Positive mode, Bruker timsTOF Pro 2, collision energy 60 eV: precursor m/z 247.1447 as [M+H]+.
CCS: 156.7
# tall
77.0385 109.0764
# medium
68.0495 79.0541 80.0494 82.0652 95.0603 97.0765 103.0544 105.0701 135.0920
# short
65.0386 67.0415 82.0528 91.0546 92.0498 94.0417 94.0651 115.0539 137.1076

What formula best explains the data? C14H18N2O2
Deduced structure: Cc1cc(C)n(CC(O)COc2ccccc2)n1
